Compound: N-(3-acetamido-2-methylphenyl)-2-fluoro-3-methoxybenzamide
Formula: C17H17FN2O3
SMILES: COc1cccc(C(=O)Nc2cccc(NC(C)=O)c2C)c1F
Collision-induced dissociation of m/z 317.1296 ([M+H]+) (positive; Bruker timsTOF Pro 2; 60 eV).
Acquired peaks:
DOMINANT, above 30% of base peak | 77.0392 95.0299 [C6H4F+] 110.0167 [C6H3FO+] 125.0398 153.0346
INTERMEDIATE, 5-30% | 75.0230 [C6H3+] 82.0212 [C5H3F+] 96.0376 [C6H5F+] 97.0449 103.0552 106.0660 109.0513 121.0757 152.0499
MINOR, below 5% | 109.0562 128.0276
Collision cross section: 179.9
